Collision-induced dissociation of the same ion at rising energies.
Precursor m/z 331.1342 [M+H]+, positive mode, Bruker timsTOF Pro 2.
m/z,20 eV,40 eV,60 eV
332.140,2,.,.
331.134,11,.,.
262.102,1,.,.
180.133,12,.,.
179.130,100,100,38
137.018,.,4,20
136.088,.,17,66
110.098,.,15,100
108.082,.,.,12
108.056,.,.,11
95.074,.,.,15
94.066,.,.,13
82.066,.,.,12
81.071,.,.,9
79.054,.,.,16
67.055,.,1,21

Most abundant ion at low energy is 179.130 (C9H15N4+); at high energy it is 110.098 (C7H12N+).
What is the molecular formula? C15H18N6OS
What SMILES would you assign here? c1ncn(CC2CCCN(Cc3nc(-c4ccsc4)no3)C2)n1
